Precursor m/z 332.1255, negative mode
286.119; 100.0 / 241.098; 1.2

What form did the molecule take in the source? [M+HCOO]-. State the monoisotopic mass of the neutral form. 287.1270. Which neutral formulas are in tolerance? C7H19ClFN7O2 (+0.1 ppm), C15H17N3O3 (+1.1 ppm), C8H17N9OS (-1.3 ppm), C12H18FN3O4 (-2.9 ppm), C11H21F3NO2P (+3.8 ppm); 14 CHNOPSFCl formulas within 5 ppm. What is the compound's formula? C15H17N3O3. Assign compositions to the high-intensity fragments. 286.119 C15H16N3O3-. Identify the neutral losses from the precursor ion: CH2O2 (formic acid from the adduct) to 286.119. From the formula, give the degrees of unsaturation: 9. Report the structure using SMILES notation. NC(=O)C1(O)CCN(C(=O)c2cccc3cc[nH]c23)CC1. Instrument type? Orbitrap ID-X. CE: 15% (normalized).
